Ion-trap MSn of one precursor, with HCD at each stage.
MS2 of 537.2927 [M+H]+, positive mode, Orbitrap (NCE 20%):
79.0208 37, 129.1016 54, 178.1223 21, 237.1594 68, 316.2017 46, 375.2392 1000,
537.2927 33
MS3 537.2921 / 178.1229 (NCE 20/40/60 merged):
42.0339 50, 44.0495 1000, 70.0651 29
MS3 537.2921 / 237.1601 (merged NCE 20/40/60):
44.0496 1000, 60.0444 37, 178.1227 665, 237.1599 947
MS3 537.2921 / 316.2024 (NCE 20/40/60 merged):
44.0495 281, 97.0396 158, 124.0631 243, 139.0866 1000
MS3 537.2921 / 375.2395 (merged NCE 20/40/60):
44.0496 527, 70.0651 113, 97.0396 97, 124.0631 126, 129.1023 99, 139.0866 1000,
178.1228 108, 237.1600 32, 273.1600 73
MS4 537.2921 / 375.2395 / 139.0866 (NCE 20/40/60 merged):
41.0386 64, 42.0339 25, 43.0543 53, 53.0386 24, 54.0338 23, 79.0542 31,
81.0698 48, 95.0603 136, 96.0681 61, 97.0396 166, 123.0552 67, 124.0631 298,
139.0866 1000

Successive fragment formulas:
C26H41N4O8+, minus C15H25N3O7 gives C11H16NO+
C26H41N4O8+, minus C13H20N2O6 gives C13H21N2O2+
C26H41N4O8+, minus C8H15NO6 gives C18H26N3O2+
C26H41N4O8+, minus C6H10O5 gives C20H31N4O3+, minus C13H20N2O2 gives C7H11N2O+
Neutral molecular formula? C26H40N4O8
What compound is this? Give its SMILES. C1(Oc2n[nH]c(C(C)C)c2Cc2ccc(OCCCNCCC(N)=O)cc2C)OC(CO)C(O)C(O)C1O
